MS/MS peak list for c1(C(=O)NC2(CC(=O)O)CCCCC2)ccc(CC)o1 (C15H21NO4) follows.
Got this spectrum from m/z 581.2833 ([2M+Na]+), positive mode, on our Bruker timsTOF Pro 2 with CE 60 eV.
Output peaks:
162.053: 100.0 C7H9NNaO2+
162.089: 5.6 C8H13NNaO+
163.037: 6.7 C7H8NaO3+
163.073: 3.2 C8H12NaO2+
302.137: 84.9 C15H21NNaO4+
CCS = 245.8
